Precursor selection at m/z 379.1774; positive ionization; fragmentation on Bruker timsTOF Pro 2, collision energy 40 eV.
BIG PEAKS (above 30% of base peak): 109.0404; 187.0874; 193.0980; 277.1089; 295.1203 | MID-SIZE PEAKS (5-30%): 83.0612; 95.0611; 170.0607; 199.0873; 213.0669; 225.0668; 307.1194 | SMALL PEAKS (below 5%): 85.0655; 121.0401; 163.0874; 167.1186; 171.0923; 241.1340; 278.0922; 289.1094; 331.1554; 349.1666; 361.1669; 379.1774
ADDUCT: [M+H]+
FRAGMENTS: 307.1194 C17H15N4O2+; 295.1203 C16H15N4O2+; 277.1089 C16H13N4O+; 225.0668 C13H9N2O2+; 213.0669 C12H9N2O2+; 193.0980 C10H13N2O2+; 187.0874 C11H11N2O+; 109.0404 C5H5N2O+
FORMULA: C21H22N4O3
SMILES: Cc1c(C(=O)Nc2cccc(Oc3ccccn3)c2)cnn1C1CCOCC1
